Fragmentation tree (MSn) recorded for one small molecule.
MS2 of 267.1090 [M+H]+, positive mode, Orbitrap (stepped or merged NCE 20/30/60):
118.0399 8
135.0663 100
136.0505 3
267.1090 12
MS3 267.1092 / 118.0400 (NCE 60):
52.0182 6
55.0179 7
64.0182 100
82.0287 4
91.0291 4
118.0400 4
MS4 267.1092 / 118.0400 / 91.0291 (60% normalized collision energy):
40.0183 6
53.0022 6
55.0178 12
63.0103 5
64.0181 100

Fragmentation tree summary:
C11H15N4O4+, minus C5H11NO4 gives C6H4N3+, minus CHN gives C5H3N2+
Formula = C11H14N4O4
Smiles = C1(n2ccc3c(N)ncnc32)OC(CO)C(O)C1O
Name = tubercidin
Main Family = Streptomycetaceae
